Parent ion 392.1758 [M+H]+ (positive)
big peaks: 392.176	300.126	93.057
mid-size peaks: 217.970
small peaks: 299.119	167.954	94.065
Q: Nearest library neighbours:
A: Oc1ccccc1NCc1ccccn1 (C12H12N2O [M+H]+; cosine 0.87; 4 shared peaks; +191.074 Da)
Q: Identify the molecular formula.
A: C26H21N3O
Q: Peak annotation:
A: 300.126 C20H16N2O+, 299.119 C20H15N2O+, 93.057 C6H7N+
Q: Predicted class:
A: Indoles and derivatives
Q: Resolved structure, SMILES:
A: O=C1N(c2ccccc2)c2ccccc2C1(Cc1ccncc1)Cc1ccncc1
Q: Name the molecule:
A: Linopirdine
Q: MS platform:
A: Orbitrap ID-X
Q: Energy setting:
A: NCE 20%
